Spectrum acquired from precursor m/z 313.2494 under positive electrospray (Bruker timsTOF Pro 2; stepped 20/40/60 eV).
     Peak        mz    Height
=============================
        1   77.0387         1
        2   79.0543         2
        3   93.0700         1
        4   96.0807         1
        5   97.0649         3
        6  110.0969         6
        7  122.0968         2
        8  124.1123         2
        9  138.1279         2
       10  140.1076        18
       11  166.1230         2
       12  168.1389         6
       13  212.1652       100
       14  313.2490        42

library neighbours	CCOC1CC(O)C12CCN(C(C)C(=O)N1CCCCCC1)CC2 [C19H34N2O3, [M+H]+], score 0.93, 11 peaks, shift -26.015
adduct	[M+H]+
formula	C17H32N2O3
smiles	CCOC1CC(O)C12CCN(C(C)C(=O)N(C)C(C)C)CC2
